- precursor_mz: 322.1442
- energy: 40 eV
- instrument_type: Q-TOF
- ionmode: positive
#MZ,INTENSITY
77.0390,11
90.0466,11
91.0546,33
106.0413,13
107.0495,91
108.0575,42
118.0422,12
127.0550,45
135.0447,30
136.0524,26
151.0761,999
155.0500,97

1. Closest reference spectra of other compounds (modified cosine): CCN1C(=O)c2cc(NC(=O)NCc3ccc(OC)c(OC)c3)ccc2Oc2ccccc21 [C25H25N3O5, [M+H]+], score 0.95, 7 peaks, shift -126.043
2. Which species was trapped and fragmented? [M+H]+
3. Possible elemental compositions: C13H19N7OS (-0.8 ppm), C20H19NO3 (+1.3 ppm), C12H20F5NO3 (+1.8 ppm); 39 CHNOPSFCl formulas within 10 ppm
4. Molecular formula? C20H19NO3
5. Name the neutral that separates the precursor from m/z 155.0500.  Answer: C9H13NO2
6. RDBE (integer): 12
7. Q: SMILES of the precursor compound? COc1ccc(CNC(=O)c2ccc3ccccc3c2)cc1OC
8. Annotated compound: N-[(3,4-dimethoxyphenyl)methyl]naphthalene-2-carboxamide
